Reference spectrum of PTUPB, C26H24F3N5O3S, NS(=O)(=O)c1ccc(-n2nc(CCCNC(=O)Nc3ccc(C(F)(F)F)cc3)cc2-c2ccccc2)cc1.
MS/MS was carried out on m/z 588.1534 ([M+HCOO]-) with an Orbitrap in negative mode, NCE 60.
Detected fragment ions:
    (116.0378 6)
    (117.0456 6)
    (160.0378 100)
    (233.0961 5)
    (317.1411 6)
    (381.1032 11)
